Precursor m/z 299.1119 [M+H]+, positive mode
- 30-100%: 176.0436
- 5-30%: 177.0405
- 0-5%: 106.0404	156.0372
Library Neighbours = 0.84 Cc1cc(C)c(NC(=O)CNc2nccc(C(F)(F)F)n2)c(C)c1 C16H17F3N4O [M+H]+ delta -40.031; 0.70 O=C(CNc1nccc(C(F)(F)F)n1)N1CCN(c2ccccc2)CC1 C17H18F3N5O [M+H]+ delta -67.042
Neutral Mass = 298.1041
Candidate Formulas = C13H13F3N4O (+1.6 ppm), C16H12F2N4 (+5.4 ppm), C11H19FO8 (-5.9 ppm); 39 CHNOPSFCl formulas within 10 ppm
Formula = C13H13F3N4O
Smiles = CCN(C(=O)c1ccn(CC(F)(F)F)n1)c1ccncc1
Instrument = Bruker timsTOF Pro 2
Collision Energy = 40 eV
Ccs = 163.3
